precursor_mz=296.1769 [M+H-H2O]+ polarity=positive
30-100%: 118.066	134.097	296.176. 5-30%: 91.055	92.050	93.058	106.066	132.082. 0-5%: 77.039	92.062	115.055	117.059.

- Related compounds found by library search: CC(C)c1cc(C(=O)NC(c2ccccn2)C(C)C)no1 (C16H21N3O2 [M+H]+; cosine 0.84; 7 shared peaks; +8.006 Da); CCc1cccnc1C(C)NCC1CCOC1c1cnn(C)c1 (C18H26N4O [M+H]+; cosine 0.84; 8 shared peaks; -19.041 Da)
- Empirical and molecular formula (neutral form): C18H23N3O2
- Name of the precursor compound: 2-(6-ethoxypyridin-2-yl)-N-[1-(phenylamino)propan-2-yl]acetamide
- In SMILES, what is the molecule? c1ccc(OCC)nc1CC(=O)NC(C)CNc1ccccc1
- Instrument: Bruker timsTOF Pro 2
- Which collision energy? 20/40/60 eV combined
- Collision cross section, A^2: 173.5
